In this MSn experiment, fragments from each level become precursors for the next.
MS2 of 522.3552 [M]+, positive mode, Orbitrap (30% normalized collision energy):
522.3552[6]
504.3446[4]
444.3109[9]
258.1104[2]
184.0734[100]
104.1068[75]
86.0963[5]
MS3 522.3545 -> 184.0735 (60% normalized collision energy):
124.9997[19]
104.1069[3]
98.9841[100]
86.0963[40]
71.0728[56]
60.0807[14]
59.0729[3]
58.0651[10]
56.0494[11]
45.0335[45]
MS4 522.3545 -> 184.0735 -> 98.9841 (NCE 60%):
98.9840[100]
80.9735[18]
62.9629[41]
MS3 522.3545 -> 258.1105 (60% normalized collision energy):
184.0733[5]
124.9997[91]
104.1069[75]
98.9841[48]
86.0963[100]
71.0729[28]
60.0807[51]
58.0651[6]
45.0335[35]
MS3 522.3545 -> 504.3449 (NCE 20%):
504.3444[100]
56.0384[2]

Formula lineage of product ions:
C26H53NO7P+ -(C21H38O3)-> C5H15NO4P+ -(C5H11N)-> H4O4P+
C26H53NO7P+ -(C18H32O)-> C8H21NO6P+
C26H53NO7P+ -(H2O)-> C26H51NO6P+
- Suggest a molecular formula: C26H53NO7P+
- Assign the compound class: Glycerophospholipids
- Structure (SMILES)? CCCCCCCCC=CCCCCCCCC(=O)OCC(O)COP(=O)(O)OCC[N+](C)(C)C
- Which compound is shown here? 1-Oleoylglycerophosphocholine
